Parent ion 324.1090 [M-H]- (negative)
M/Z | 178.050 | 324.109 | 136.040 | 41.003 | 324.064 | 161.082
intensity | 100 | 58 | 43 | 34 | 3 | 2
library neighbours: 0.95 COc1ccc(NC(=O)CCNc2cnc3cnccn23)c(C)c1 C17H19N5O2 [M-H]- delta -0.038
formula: C16H15N5O3
rdbe: 12
name: N-(2H-1,3-BENZODIOXOL-5-YL)-3-({IMIDAZO[1,2-A]PYRAZIN-3-YL}AMINO)PROPANAMIDE
smiles: O=C(CCNc1cnc2cnccn12)Nc1ccc2c(c1)OCO2
instrument: Orbitrap ID-X
collision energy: NCE 20
